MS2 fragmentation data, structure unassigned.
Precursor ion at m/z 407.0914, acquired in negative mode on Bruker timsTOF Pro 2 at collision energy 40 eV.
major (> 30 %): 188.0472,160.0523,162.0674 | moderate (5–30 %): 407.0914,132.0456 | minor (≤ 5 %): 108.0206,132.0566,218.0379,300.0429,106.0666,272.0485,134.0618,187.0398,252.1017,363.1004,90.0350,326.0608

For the [M-H]- case the neutral comes to 407.0914 + 1.0073 = 408.0987 Da.
10 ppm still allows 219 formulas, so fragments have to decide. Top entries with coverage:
C20H17N4O4P -0.2 ppm, 100%
C21H17ClN4O3 -0.6 ppm, 100%
C19H13FN6O4 +1.1 ppm, 100%
C16H18Cl2N8O +1.5 ppm, 100%
Product-ion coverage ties C21H17ClN4O3 with C20H17N4O4P; formula assigned as C21H17ClN4O3 (-0.6 ppm, RDBE 15).
Here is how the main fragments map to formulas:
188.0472 C9H6N3O2-, loss of C12H10ClNO
162.0674 C8H8N3O-, loss of C13H8ClNO2
160.0523 C8H6N3O-, loss of C13H10ClNO2
132.0566 C7H6N3-, loss of C14H10ClNO3
132.0456 C8H6NO-, loss of C13H10ClN3O2
Parts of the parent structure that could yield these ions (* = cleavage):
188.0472 *C(=O)Cc1c(C)[nH]c2ccnn2c1=O
162.0674 *Cc1c(C)[nH]c2ccnn2c1=O
160.0523 *Cc1c(C)[nH]c2ccnn2c1=O
132.0456 *CC(=O)Nc1ccc(*)cc1
Hence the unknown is Cc1[nH]c2ccnn2c(=O)c1CC(=O)Nc1ccc(Oc2ccccc2Cl)cc1, corresponding to C21H17ClN4O3.
